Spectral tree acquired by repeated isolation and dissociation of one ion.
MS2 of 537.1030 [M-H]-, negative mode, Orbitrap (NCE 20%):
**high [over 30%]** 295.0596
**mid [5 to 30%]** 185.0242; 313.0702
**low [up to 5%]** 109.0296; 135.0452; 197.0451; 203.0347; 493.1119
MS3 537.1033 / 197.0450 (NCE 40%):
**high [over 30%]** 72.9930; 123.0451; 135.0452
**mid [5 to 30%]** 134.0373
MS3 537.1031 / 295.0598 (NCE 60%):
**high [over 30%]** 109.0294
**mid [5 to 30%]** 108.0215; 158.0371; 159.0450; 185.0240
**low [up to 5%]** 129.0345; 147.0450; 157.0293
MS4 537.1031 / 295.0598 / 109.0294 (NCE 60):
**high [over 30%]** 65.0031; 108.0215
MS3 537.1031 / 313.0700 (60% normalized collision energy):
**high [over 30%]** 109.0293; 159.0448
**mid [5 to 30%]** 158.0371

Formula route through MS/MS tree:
C27H21O12-, minus C18H12O7 gives C9H9O5-
C27H21O12-, minus C10H10O7 gives C17H11O5-, minus C11H6O3 gives C6H5O2-
C27H21O12-, minus C10H8O6 gives C17H13O6-
Proposed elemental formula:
C27H22O12
What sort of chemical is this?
2-arylbenzofuran flavonoids
Which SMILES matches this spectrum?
O=C(C=Cc1ccc(O)c2c1C(C(=O)O)C(c1ccc(O)c(O)c1)O2)OC(Cc1ccc(O)c(O)c1)C(=O)O
Name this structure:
Lithospermic acid
Anyone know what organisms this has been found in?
Salvia miltiorrhiza, Lithospermum erythrorhizon, Salvia chinensis and 5 more
